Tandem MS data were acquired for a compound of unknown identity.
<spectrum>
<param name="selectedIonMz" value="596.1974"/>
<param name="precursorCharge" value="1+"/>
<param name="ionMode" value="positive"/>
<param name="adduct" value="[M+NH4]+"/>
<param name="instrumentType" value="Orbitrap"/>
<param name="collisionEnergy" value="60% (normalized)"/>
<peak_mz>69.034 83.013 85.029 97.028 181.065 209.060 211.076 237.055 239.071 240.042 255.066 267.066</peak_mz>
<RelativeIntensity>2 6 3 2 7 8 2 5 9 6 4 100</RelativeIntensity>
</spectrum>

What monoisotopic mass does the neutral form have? 578.1636. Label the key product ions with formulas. 267.066 C16H11O4+; 255.066 C15H11O4+; 240.042 C14H8O4+; 239.071 C15H11O3+; 237.055 C15H9O3+; 209.060 C14H9O2+; 83.013 C4H3O2+. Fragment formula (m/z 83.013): C4H3O2+. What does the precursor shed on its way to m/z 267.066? C11H23NO10. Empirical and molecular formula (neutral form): C27H30O14. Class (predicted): Anthracenes / Anthraquinones. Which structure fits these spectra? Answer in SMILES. COc1c(CO)c(OC2OC(COC3OCC(O)C(O)C3O)C(O)C(O)C2O)cc2c1C(=O)c1ccccc1C2=O. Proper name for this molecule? damnacanthol-3-O-beta-primeveroside.
